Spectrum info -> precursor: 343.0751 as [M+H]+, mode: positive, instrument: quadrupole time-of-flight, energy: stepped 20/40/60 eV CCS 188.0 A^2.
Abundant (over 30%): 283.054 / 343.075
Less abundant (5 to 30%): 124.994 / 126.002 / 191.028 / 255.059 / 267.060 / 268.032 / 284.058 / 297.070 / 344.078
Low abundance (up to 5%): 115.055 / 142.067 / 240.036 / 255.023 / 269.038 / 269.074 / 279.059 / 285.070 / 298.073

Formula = C17H14N2O4S
Fragments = 297.070 C16H13N2O2S+, 285.070 C15H13N2O2S+, 283.054 C15H11N2O2S+, 269.038 C14H9N2O2S+, 268.032 C14H8N2O2S+, 267.060 C15H11N2OS+, 255.059 C14H11N2OS+, 191.028 C9H7N2OS+
Smiles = CC(=Cc1ccc(OCC(=O)O)cc1)c1nc2sccc2c(=O)[nH]1
